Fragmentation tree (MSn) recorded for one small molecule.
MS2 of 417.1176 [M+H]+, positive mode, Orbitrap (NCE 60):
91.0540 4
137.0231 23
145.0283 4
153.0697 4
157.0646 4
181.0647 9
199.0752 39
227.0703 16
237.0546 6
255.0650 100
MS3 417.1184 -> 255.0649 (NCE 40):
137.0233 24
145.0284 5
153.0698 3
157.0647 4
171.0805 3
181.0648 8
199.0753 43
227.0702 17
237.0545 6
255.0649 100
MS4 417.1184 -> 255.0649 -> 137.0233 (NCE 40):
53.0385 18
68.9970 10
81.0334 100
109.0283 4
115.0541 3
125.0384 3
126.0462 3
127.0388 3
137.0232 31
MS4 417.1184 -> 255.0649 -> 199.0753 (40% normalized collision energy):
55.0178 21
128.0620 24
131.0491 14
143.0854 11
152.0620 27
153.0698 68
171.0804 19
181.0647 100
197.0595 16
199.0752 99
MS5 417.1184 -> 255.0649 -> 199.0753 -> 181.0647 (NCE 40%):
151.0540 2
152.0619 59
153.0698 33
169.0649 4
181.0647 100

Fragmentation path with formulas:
C21H21O9+ -(C6H10O5)-> C15H11O4+ -(C2O2)-> C13H11O2+ -(H2O)-> C13H9O+
Q: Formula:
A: C21H20O9
Q: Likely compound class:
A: Phenylpropanoids and polyketides > Isoflavonoids > Isoflavonoid O-glycosides
Q: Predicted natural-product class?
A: Shikimates and Phenylpropanoids > Isoflavonoids
Q: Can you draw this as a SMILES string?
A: O=c1c(-c2ccc(O)cc2)coc2cc(OC3OC(CO)C(O)C(O)C3O)ccc12
Q: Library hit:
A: Daidzin
